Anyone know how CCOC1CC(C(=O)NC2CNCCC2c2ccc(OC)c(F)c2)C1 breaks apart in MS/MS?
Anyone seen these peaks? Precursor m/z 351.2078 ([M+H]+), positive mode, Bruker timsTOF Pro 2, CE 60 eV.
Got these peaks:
> 30 %:
139.0560 [C8H8FO+]
5–30 %:
71.0503 [C4H7O+] 77.0393 81.0341 98.0603 [C5H8NO+] 99.0444 [C5H7O2+] 109.0453 [C7H6F+] 133.0456 [C9H6F+] 147.0611 [C10H8F+] 148.0690 [C10H9F+] 149.0406 [C9H6FO+] 164.0642 [C10H9FO+] 165.0715 [C10H10FO+] 179.0876 [C11H12FO+] 193.0908 [C11H12FNO+] 208.1140 [C12H15FNO+]
CCS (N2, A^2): 179.6
